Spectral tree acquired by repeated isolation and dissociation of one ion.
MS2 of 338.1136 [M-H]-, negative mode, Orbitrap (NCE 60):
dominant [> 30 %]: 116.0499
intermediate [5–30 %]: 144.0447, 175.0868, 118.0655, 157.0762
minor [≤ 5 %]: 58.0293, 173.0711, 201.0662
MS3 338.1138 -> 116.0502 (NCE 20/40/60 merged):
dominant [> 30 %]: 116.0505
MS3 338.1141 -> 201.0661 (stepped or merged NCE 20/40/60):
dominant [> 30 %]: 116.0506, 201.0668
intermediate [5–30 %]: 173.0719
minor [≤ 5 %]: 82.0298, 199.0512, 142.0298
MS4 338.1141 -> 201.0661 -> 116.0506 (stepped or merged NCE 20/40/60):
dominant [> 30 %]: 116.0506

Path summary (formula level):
C18H16N3O4- -(C10H10N2O4)-> C8H6N-
C18H16N3O4- -(C7H7NO2)-> C11H9N2O2- -(C3H3NO2)-> C8H6N-
Formula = C18H17N3O4
Smiles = CNC(=O)C1Cc2ccccc2N1C(=O)Nc1ccc2c(c1)OCO2
